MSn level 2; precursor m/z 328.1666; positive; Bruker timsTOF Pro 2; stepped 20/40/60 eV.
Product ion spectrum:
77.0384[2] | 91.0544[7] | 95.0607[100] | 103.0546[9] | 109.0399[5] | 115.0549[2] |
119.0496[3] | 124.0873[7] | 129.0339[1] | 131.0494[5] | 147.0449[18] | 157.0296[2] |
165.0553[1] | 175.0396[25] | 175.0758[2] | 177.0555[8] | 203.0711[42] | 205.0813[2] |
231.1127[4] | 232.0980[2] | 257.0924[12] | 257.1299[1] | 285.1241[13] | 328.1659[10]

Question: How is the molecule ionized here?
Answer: [M+H]+
Question: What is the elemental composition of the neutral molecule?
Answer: C18H21N3O3
Question: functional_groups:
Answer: amide; benzene ring; pyrazole
Question: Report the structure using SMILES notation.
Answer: CCOc1cccc2c1OCC(C(=O)N(C)Cc1cnn(C)c1)=C2
